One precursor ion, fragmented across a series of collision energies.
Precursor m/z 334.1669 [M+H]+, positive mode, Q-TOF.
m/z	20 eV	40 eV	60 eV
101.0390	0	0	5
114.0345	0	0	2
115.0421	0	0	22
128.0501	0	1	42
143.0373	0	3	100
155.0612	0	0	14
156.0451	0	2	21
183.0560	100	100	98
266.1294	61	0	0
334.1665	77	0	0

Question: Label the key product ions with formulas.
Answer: 266.1294 C16H16N3O+, 183.0560 C11H7N2O+, 156.0451 C10H6NO+, 155.0612 C10H7N2+, 128.0501 C9H6N+, 115.0421 C8H5N+
Question: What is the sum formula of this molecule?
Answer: C19H19N5O
Question: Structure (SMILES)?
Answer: N#CCn1cc(C(=O)N2CCCC(n3ccnc3)C2)c2ccccc21
